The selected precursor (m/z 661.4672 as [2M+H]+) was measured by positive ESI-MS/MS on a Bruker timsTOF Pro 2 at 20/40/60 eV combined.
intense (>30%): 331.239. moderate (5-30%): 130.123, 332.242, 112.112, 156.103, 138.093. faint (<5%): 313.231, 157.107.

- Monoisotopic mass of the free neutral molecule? 330.2307
- Proposed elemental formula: C20H30N2O2
- Structure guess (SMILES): CC1(C)CN(C(=O)NC2CCCC(c3ccccc3)C2)CCC1O
- Annotated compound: 4-hydroxy-3,3-dimethyl-N-(3-phenylcyclohexyl)piperidine-1-carboxamide
